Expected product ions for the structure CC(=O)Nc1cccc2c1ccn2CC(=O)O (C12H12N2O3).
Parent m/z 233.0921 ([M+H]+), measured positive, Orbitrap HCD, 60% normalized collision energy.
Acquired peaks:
146.0596;7% | 145.0756;64% | 132.0678;100% | 131.0600;3% | 128.0491;11% | 118.0648;9% |
117.0569;4% | 91.0538;3%
